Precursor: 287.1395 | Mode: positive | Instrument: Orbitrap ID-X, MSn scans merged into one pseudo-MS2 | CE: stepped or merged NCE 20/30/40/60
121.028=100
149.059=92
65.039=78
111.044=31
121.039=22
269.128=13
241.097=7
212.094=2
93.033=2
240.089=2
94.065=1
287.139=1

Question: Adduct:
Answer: [M+H]+
Question: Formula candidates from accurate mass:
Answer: C16H18N2O3 (+1.7 ppm), C13H25ClF2S (-4.0 ppm), C14H23O4P (-4.1 ppm); 16 CHNOPSFCl formulas within 5 ppm
Question: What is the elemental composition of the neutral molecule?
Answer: C16H18N2O3
Question: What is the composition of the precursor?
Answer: C16H19N2O3+
Question: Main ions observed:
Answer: 269.128 C16H17N2O2+, 149.059 C9H9O2+, 121.039 C6H5N2O+, 121.028 C7H5O2+, 65.039 C5H5+
Question: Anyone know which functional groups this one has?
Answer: amide; benzene ring; pyridine
Question: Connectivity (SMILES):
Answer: CCOc1ccc(C(=O)Nc2c(C)ccn(C)c2=O)cc1
